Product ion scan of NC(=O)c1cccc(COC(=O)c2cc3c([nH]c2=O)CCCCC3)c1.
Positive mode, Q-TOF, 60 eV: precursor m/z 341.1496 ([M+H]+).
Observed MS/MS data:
M/Z;rel_int [%];Ion
77.0389;37;C6H5+
79.0547;37;C6H7+
89.0393;15;C7H5+
91.0547;12;C7H7+
106.0659;97;C7H8N+
116.0499;18;C8H6N+
134.0606;100;C8H8NO+
190.0873;51;C11H12NO2+
Ion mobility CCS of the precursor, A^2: 183.6
